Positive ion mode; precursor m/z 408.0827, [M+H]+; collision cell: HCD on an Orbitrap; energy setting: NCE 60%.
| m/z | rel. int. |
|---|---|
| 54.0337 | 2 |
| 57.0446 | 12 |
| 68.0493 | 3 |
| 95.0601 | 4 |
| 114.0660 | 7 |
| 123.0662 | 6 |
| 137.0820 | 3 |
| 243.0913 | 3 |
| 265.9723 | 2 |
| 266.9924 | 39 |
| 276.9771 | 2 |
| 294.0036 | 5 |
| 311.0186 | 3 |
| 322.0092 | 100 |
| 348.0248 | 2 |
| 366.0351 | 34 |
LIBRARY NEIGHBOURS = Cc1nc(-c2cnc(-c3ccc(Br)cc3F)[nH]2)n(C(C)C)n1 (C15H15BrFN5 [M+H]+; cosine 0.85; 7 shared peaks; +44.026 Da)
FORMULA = C17H19BrFN5O
FRAGMENTS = 322.0092 C12H10BrFN5+, 266.9924 C11H9BrFN2+, 95.0601 C5H7N2+
SMILES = Cc1nc(-c2cn(CCO)c(-c3ccc(Br)cc3F)n2)n(C(C)C)n1
